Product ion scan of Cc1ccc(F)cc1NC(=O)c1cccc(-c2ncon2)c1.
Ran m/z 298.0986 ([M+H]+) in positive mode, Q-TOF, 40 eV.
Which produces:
90.034,33% C6H4N+;
117.046,37%;
118.030,7%;
145.041,25%;
173.035,100% C9H5N2O2+;
191.021,4%
Ion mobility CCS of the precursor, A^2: 169.2
